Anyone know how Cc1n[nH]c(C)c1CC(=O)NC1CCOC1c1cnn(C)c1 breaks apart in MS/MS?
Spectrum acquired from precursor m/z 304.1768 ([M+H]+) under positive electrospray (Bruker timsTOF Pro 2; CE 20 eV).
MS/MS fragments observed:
Dominant (over 30%): m/z 168.114 [C8H14N3O+]
Intermediate (5 to 30%): m/z 109.077 [C6H9N2+],137.072 [C7H9N2O+],150.103 [C8H12N3+],222.125 [C11H16N3O2+],286.167 [C15H20N5O+],304.178 [C15H22N5O2+]
